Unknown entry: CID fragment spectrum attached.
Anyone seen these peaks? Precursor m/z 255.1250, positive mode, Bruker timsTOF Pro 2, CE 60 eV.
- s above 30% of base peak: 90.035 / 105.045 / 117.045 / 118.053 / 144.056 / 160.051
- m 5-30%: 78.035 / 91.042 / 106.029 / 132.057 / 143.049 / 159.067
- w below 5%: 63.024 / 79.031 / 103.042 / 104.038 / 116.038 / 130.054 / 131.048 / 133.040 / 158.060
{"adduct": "[M+H]+", "formula": "C14H14N4O", "groups": "benzene ring, imidazole", "smiles": "c1nc2cc(-c3noc(C4CCCC4)n3)ccc2[nH]1"}
